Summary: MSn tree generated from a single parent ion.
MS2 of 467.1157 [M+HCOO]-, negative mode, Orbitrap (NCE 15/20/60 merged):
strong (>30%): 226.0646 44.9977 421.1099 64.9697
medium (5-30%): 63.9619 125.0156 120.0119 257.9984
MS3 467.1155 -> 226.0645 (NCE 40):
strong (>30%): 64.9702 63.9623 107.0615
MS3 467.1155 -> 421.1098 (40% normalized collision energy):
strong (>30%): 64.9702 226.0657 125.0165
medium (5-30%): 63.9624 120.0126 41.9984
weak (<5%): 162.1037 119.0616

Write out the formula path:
C20H24ClN4O5S- -(CH2O2)-> C19H22ClN4O3S-
Which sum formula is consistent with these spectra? C19H23ClN4O3S. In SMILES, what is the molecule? c1cccc(Cl)c1CC(=O)NCCS(=O)(=O)N1CCN(c2ccccn2)CC1.
